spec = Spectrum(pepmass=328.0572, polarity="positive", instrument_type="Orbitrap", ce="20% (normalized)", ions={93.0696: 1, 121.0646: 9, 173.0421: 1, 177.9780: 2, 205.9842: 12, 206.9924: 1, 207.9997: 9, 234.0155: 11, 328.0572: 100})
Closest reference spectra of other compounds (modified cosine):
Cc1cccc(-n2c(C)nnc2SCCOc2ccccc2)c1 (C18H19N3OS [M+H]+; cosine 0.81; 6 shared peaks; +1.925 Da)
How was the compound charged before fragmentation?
[M+H]+
Suggest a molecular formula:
C16H13N3OS2
Formula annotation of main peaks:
234.0155 C10H8N3S2+; 207.9997 C8H6N3S2+; 205.9842 C8H4N3S2+; 121.0646 C8H9O+
Give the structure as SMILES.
c1ccc(OCCSc2nnc3sc4ccccc4n23)cc1
What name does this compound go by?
3-[(2-phenoxyethyl)sulfanyl]-7-thia-2,4,5-triazatricyclo[6.4.0.0,2,6]dodeca-1(12),3,5,8,10-pentaene
